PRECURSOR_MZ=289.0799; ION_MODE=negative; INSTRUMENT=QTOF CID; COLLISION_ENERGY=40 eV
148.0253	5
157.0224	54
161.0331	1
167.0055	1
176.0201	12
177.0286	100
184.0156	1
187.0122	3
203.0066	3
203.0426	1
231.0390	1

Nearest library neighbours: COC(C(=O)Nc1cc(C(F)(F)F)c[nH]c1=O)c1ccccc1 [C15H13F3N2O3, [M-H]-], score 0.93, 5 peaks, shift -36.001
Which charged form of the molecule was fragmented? [M-H]-
Exact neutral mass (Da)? 290.0878
Top-ranked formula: C12H13F3N2O3
Identify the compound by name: N-[2-oxo-5-(trifluoromethyl)-1,2-dihydropyridin-3-yl]-2-(prop-2-en-1-yloxy)propanamide
Enter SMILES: c1(=O)[nH]cc(C(F)(F)F)cc1NC(=O)C(C)OCC=C
